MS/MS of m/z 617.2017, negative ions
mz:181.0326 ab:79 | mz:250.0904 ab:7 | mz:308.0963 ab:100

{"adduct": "[2M-H]-", "formula": "C15H19NO4S", "smiles": "N(CC(=O)O)(C1CCC1)S(=O)(=O)c1ccc2c(c1)CCC2", "name": "2-(N-cyclobutyl-2,3-dihydro-1H-indene-5-sulfonamido)acetic acid", "instrument": "Bruker timsTOF Pro 2", "collision_energy": "40 eV", "ccs": "234.5"}
